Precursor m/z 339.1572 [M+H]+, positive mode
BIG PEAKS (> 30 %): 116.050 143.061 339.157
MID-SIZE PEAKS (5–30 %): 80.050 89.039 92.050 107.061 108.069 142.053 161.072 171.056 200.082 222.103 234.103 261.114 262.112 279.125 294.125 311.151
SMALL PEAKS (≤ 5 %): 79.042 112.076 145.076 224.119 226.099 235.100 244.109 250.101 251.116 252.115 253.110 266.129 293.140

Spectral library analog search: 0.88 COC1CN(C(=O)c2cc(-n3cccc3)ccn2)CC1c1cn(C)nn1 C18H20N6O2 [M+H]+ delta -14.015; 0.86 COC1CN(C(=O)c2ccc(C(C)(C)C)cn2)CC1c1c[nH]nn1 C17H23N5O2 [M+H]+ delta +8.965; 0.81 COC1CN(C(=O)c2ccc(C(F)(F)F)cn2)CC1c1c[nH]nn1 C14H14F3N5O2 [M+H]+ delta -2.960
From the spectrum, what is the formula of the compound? C17H18N6O2
Identify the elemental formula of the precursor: C17H19N6O2+
Annotate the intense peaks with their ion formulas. 143.061 C9H7N2+, 142.053 C9H6N2+, 108.069 C6H8N2+
Structural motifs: amide; methoxy; pyridine; pyrrolidine
Canonical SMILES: COC1CN(C(=O)c2cc(-n3cccc3)ccn2)CC1c1c[nH]nn1
Instrument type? Bruker timsTOF Pro 2
Energy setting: 20/40/60 eV combined
Collision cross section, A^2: 181.2
